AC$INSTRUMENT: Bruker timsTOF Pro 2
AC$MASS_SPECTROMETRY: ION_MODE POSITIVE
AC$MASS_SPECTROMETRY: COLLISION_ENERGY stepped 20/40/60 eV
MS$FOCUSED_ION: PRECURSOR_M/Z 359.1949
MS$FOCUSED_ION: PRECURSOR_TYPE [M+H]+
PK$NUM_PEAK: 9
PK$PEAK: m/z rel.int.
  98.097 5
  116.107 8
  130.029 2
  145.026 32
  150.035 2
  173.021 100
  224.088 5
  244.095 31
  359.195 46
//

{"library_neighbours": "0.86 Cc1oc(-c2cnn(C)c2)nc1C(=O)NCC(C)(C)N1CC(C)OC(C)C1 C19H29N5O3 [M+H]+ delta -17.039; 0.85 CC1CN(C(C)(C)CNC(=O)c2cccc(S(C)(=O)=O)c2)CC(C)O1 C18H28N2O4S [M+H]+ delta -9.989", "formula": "C18H25F3N2O2", "fragments": "244.095 C12H13F3NO+; 224.088 C12H12F2NO+; 173.021 C8H4F3O+; 145.026 C7H4F3+; 116.107 C6H14NO+; 98.097 C6H12N+", "smiles": "C1(C)CN(C(C)(C)CNC(=O)c2ccccc2C(F)(F)F)CC(C)O1"}
